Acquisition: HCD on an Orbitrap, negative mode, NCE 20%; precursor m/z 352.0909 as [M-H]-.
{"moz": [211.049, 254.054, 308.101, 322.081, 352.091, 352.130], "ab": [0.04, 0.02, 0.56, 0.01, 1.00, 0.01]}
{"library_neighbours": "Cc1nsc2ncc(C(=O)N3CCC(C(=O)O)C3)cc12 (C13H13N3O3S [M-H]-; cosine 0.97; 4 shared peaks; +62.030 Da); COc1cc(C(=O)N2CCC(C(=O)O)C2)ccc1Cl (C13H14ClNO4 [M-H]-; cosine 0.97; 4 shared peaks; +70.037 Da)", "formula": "C16H14F3N3O3", "fragments": "308.101 C15H13F3N3O-; 211.049 C10H6F3N2-", "smiles": "O=C(O)C1CCN(C(=O)c2cccc(-n3ccc(C(F)(F)F)n3)c2)C1"}
